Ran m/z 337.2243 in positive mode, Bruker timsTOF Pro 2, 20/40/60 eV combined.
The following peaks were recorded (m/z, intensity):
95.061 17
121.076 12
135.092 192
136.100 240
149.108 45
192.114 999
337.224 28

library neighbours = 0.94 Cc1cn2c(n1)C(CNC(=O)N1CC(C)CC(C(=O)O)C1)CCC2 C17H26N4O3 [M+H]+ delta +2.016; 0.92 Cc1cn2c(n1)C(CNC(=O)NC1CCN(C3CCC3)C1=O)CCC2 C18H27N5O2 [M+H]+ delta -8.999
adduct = [M+H]+
formula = C17H28N4O3
smiles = CCOCC1CN(C(=O)NCC2CCCn3cc(C)nc32)CCO1
